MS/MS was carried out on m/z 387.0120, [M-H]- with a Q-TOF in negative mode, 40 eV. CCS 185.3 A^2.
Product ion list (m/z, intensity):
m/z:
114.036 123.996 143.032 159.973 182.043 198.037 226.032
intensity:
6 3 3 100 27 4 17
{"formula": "C16H12Cl2F2N2O3", "name": "N-(2,5-dichlorophenyl)-2-{[4-(difluoromethoxy)phenyl]formamido}acetamide", "smiles": "C(NC(=O)c1ccc(OC(F)F)cc1)C(=O)Nc1cc(Cl)ccc1Cl"}
